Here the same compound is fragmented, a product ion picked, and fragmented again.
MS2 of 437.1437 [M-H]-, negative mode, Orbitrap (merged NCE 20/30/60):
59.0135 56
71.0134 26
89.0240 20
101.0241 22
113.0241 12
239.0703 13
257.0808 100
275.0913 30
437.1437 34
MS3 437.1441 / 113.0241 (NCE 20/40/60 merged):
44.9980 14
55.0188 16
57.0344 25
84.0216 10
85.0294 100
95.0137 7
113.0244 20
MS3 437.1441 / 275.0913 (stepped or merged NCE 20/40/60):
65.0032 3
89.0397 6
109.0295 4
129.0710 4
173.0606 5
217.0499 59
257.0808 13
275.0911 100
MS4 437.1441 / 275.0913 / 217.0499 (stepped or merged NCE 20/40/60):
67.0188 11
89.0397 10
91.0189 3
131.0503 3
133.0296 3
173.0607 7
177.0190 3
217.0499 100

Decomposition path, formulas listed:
C21H25O10-, minus C16H20O7 gives C5H5O3-
C21H25O10-, minus C6H10O5 gives C15H15O5-, minus C3H6O gives C12H9O4-
What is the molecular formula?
C21H26O10
To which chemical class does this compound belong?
1-benzopyrans
Molecular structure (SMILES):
Cc1cc(=O)c2c(O)c3c(cc2o1)OC(C(C)(C)OC1OC(CO)C(O)C(O)C1O)C3
Compound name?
Monnieriside g
Reported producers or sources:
Cnidium monnieri
